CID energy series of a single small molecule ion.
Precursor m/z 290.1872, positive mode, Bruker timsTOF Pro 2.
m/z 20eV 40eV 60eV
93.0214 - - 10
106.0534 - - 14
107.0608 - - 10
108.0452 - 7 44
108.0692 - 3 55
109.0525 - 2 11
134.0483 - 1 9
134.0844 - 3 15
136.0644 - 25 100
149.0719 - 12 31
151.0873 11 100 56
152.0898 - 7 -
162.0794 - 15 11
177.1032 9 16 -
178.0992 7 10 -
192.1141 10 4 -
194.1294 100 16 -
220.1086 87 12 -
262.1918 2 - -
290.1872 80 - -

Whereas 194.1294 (C10H16N3O+) is the most intense fragment under gentle conditions, 136.0644 (C7H8N2O+) prevails under harsh ones.
1. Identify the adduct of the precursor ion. [M+H]+
2. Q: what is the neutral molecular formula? C16H23N3O2
3. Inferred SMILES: O=C(C(C)C1CC1)N1CCN(c2ccc(OC)cn2)CC1
